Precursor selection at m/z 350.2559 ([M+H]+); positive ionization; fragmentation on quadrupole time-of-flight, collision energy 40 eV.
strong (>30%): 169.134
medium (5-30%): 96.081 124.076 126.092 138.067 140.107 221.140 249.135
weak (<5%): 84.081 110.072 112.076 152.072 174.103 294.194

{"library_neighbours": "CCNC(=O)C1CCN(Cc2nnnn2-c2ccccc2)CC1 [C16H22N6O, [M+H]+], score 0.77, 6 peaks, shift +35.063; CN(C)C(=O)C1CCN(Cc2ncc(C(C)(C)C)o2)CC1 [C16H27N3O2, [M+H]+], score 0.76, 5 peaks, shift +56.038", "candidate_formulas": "C18H31N5O2 (+2.4 ppm), C17H36ClN3O2 (-2.8 ppm), C17H35NO6 (+6.3 ppm), C13H29F2N9 (-7.9 ppm), C23H31N3 (-9.1 ppm); 11 CHNOPSFCl formulas within 10 ppm", "formula": "C18H31N5O2", "smiles": "Cc1cc(NC(=O)CN2CCC(C(=O)N(C)C)CC2)n(C(C)(C)C)n1"}
